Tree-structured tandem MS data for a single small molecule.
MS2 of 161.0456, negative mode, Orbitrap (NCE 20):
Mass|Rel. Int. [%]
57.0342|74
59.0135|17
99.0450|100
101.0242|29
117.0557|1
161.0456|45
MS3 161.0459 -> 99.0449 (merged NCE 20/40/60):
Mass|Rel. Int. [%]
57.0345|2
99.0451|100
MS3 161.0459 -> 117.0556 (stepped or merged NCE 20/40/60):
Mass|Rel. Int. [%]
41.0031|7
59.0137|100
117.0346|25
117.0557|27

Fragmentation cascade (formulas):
C6H9O5- -(CH2O3)-> C5H7O2-
C6H9O5- -(CO2)-> C5H9O3-
1. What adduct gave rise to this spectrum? [M-H]-
2. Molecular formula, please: C6H10O5
3. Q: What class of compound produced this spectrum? Fatty acids and conjugates
4. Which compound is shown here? Meglutol
5. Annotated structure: CC(O)(CC(=O)O)CC(=O)O
